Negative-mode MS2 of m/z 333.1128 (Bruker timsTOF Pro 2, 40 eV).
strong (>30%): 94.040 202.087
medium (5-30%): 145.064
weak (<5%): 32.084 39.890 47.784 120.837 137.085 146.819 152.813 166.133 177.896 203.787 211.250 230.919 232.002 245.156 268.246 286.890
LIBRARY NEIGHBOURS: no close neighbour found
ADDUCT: [M-H]-
NEUTRAL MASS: 334.1197
FORMULA: C16H19ClN4O2
FRAGMENTS: 202.087 C12H12NO2-; 145.064 C10H9O-; 94.040 C4H4N3-
SMILES: CC(NC(=O)C1(c2ccccc2Cl)CCOCC1)c1nc[nH]n1
NAME: 4-(2-chlorophenyl)-N-[1-(1H-1,2,4-triazol-3-yl)ethyl]oxane-4-carboxamide
